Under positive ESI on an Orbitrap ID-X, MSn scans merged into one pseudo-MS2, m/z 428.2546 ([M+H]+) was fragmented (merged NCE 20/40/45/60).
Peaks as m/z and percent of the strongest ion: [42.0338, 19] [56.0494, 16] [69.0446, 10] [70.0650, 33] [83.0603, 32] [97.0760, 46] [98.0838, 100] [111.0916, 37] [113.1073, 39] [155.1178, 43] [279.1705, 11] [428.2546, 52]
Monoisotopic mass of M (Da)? 427.2471
Can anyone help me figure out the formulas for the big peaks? 155.1178 C8H15N2O+, 113.1073 C6H13N2+, 111.0916 C6H11N2+, 98.0838 C5H10N2+, 97.0760 C5H9N2+, 83.0603 C4H7N2+, 70.0650 C4H8N+, 42.0338 C2H4N+
Name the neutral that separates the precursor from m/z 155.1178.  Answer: C16H19NO3
Neutral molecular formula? C24H33N3O4
Anyone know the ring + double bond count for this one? 10
Annotated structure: c1ccc(C)c(NC(=O)CN2CCN(CC(O)COc3ccccc3OC)CC2)c1C
Can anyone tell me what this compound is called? ranolazine
